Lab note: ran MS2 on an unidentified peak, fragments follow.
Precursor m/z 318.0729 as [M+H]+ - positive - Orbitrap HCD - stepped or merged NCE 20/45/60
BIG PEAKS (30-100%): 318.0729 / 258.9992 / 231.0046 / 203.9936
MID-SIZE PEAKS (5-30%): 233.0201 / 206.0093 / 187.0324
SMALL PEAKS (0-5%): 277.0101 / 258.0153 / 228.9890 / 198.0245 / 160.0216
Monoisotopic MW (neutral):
317.0657
Formula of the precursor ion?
C15H16N3OS2+
What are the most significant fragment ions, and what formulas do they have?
258.9992 C12H7N2OS2+, 233.0201 C11H9N2S2+, 231.0046 C11H7N2S2+, 228.9890 C11H5N2S2+, 187.0324 C10H7N2S+
Assignment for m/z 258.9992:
C12H7N2OS2+
Single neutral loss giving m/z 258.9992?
C3H9N
Proposed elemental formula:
C15H15N3OS2
What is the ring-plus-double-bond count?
10
Functional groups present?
amide; aniline nitrogen; pyridine; thiophene
Give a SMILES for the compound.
CC(C)NC(=O)c1sc2nc(-c3cccs3)ccc2c1N
Record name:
3-amino-N-isopropyl-6-(2-thienyl)thieno[2,3-b]pyridine-2-carboxamide
